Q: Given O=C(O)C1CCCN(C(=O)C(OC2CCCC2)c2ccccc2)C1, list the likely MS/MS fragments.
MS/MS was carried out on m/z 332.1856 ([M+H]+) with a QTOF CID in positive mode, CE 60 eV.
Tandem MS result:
# HIGH
91.055 [C7H7+] 218.118 [C13H16NO2+]
# MID
79.055 [C6H7+] 84.081 [C5H10N+] 104.050 [C7H6N+] 106.066 [C7H8N+] 107.050 [C7H7O+] 118.065 [C8H8N+] 172.113 [C12H14N+] 174.128 [C12H16N+]
# LOW
67.055 [C5H7+] 77.039 [C6H5+] 82.065 [C5H8N+] 117.071 [C9H9+] 129.070 [C10H9+] 143.086 [C11H11+] 144.082 [C10H10N+] 145.101 [C11H13+]
Collision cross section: 178.3
